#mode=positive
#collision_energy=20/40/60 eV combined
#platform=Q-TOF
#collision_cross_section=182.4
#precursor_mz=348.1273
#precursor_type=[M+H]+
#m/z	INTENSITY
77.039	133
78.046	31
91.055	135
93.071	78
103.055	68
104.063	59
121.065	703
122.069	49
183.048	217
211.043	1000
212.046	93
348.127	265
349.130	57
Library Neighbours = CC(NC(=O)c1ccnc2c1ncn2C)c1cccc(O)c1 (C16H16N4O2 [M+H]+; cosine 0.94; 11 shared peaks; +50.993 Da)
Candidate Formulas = C18H21NO4S (+2.6 ppm), C16H23F2NOS2 (+3.2 ppm), C11H21F3N3O4P (-6.2 ppm); 73 CHNOPSFCl formulas within 10 ppm
Formula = C18H21NO4S
Fragments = 211.043 C10H11O3S+, 183.048 C9H11O2S+, 121.065 C8H9O+, 91.055 C7H7+, 77.039 C6H5+
Smiles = Cc1cc(S(C)(=O)=O)cc(C(=O)N2CCCc3occc3C2)c1C
